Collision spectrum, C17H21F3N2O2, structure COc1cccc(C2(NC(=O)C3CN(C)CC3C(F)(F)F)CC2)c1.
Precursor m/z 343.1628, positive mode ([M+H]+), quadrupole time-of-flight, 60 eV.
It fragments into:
30-100%: 91.055 / 109.027 [C4H4F3+] / 112.057 / 115.055 / 152.069 [C6H9F3N+]. 5-30%: 82.066 [C5H8N+] / 89.021 [C4H3F2+] / 130.047 [C6H6F2N+] / 131.050 [C9H7O+] / 132.059 / 137.022 [C5H4F3O+] / 150.053 [C6H7F3N+].
Collision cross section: 173.5
